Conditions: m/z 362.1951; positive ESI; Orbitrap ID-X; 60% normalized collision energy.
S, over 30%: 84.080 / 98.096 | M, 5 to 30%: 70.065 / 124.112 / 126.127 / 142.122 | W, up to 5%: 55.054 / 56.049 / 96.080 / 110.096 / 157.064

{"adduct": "[M+H]+", "neutral_mass": "361.1889", "formula": "C20H27NO5", "name": "Ethyl 4-(2-hydroxy-3-(1-piperidinyl)propoxy)-3-methyl-1-benzofuran-2-carboxylate", "smiles": "CCOC(=O)c1oc2cccc(OCC(O)CN3CCCCC3)c2c1C"}
